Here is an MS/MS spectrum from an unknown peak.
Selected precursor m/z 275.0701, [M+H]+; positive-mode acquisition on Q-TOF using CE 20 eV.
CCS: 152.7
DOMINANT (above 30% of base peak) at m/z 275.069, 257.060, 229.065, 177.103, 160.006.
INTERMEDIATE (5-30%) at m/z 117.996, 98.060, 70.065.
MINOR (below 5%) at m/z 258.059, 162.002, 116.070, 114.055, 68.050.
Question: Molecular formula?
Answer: C10H14N2O5S
Question: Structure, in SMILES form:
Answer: Cc1noc(C)c1S(=O)(=O)N1CCC(C(=O)O)C1
